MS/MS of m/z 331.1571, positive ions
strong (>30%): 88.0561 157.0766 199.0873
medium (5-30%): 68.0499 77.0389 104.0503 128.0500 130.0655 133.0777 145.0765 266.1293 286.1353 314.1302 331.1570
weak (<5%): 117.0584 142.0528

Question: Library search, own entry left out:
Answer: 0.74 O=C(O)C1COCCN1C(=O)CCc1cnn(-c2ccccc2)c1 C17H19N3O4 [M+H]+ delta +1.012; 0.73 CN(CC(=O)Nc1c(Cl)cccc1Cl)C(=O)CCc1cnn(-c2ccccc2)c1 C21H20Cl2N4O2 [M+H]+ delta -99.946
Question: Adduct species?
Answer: [M+H]+
Question: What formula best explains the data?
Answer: C17H19FN4O2
Question: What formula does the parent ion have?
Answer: C17H20FN4O2+
Question: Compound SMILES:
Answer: NC(=O)C1CC(F)CN1C(=O)CCc1cnn(-c2ccccc2)c1
Question: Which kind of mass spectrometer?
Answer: Bruker timsTOF Pro 2
Question: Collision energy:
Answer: stepped 20/40/60 eV
Question: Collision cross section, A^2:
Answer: 176.0
